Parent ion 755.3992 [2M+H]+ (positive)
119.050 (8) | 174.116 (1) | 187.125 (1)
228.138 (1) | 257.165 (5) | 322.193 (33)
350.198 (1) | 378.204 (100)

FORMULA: C20H23N7O
RDBE: 13
GROUPS: amide; benzene ring; pyrrolidine
SMILES: Cc1ccccc1C(=O)NCC12CCCC1CN(c1ccc3nnnn3n1)C2
INSTRUMENT: Bruker timsTOF Pro 2
COLLISION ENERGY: 40 eV
CCS: 271.8
